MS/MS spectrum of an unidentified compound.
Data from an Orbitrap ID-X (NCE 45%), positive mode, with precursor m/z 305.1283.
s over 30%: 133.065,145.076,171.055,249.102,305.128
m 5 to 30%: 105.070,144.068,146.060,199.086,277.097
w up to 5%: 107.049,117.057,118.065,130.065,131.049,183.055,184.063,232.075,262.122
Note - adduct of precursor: [M+H]+. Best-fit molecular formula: C19H16N2O2. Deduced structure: O=C(Nc1cnc2ccccc2c1)C1CCOc2ccccc21.
